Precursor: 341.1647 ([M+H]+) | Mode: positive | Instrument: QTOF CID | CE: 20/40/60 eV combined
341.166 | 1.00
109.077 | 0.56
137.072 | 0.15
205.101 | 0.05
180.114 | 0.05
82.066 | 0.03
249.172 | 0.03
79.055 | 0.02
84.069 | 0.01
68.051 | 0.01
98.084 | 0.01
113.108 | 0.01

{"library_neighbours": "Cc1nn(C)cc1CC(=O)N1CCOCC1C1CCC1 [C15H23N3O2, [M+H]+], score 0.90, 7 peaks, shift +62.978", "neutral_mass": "340.1569", "formula": "C15H24N4O3S", "fragments": "205.101 C8H17N2O2S+; 180.114 C9H14N3O+; 137.072 C7H9N2O+; 109.077 C6H9N2+", "rdbe": "6", "smiles": "Cc1cc(C)n(CC(=O)N2CCN(C3CCS(=O)(=O)C3)CC2)n1", "name": "3-{4-[2-(3,5-dimethyl-1H-pyrazol-1-yl)acetyl]piperazin-1-yl}-1lambda6-thiolane-1,1-dione"}
